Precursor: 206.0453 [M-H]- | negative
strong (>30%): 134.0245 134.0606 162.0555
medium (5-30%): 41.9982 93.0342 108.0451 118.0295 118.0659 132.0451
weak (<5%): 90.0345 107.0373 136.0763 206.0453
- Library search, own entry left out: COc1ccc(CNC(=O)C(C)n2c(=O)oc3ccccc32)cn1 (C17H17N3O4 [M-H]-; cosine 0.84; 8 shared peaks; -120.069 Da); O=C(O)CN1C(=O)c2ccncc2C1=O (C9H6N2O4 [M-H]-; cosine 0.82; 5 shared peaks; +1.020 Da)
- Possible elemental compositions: C5H10ClN5O2 (+1.3 ppm), C8H11F2NOS (-1.8 ppm), C10H9NO4 (-2.8 ppm), C5H9F4NO3 (+3.5 ppm), C11H10FNS (+3.8 ppm)
- Elemental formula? C10H9NO4
- Proposed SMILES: CC(C(=O)O)n1c(=O)oc2ccccc21
- Instrument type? Orbitrap ID-X
- Which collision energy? merged NCE 15/20/60
